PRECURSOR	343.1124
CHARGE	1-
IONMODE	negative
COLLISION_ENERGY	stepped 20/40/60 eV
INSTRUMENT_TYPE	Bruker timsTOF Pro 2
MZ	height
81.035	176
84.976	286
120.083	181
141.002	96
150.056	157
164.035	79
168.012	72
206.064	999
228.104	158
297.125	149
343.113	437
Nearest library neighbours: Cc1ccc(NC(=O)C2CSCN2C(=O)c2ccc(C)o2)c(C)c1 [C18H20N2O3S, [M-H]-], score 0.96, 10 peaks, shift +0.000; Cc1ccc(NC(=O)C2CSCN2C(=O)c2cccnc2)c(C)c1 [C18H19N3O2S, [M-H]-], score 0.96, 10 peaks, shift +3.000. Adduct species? [M-H]-. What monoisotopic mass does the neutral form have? 344.1195. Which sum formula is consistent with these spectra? C18H20N2O3S. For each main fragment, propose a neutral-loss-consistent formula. 206.064 C11H12NOS-, 120.083 C8H10N-, 84.976 C3HOS-. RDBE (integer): 10. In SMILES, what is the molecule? C1SCC(C(=O)Nc2cccc(C)c2C)N1C(=O)c1ccc(C)o1.
